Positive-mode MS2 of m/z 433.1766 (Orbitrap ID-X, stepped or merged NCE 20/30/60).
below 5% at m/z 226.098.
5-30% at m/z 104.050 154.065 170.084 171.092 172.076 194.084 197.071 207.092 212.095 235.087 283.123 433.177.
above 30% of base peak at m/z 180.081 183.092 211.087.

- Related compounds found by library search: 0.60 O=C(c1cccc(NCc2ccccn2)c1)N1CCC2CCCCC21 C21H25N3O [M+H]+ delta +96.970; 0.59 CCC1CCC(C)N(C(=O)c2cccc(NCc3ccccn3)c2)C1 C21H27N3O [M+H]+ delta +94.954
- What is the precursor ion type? [M+H]+
- Molecular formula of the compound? C26H20N6O
- What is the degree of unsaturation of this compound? 20
- Putative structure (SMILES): O=C(Cn1nnc(-c2ccncc2)c1-c1ccccc1)Nc1ccc(-c2ccccc2)cn1
- Identity: IWP-O1
